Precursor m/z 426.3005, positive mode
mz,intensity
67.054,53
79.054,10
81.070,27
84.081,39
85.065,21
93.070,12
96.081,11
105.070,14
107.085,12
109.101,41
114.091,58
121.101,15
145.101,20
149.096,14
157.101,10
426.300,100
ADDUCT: [M+H]+
FORMULA: C27H39NO3
DIAGNOSTIC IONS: 84.081 = tetrahydropyridinium (piperidine type)
GROUPS: ketone; alcohol; secondary amine; piperidine
NAME: Jervine
SMILES: CC1=C2C(=O)C3C(CC=C4CC(O)CCC43C)C2CCC12OC1CC(C)CNC1C2C
INSTRUMENT: Orbitrap ID-X
COLLISION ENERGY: merged NCE 20/60
